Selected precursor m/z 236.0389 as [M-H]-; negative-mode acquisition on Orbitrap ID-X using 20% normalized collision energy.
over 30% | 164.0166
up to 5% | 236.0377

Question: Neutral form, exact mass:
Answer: 237.0460
Question: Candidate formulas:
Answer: C11H11NO3S (+0.9 ppm), C6H12ClN5OS (+4.5 ppm), C6H6F3N5O2 (-5.0 ppm); 9 CHNOPSFCl formulas within 5 ppm
Question: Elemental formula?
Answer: C11H11NO3S
Question: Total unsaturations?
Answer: 7
Question: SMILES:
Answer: O=C(O)CCN1C(=O)CSc2ccccc21
